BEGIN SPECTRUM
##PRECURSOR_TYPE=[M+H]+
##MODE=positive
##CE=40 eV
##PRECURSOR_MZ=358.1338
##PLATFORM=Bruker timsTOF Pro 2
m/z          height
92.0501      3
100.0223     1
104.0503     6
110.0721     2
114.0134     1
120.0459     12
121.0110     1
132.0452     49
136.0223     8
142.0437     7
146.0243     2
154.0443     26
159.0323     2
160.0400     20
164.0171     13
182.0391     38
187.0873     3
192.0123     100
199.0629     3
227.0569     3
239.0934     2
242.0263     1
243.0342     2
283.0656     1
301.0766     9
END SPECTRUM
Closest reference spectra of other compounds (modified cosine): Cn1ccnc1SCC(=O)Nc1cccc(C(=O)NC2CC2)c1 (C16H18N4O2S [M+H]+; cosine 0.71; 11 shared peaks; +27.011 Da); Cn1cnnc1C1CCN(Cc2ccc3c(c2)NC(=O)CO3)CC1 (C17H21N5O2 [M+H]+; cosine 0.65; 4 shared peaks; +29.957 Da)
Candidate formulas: C17H19N5O2S (+1.6 ppm), C14H26ClFNO4P (-1.9 ppm), C15H26Cl2FNO3 (-2.4 ppm), C16H23NO6S (+5.4 ppm); 76 CHNOPSFCl formulas within 10 ppm
Based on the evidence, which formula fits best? C17H19N5O2S
Main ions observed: 192.0123 C9H6NO2S+, 182.0391 C7H8N3OS+, 132.0452 C8H6NO+
What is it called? N-cyclopropyl-3-{2-[(4-cyclopropyl-4H-1,2,4-triazol-3-yl)sulfanyl]acetamido}benzamide
Annotation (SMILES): O=C(CSc1nncn1C1CC1)Nc1cccc(C(=O)NC2CC2)c1
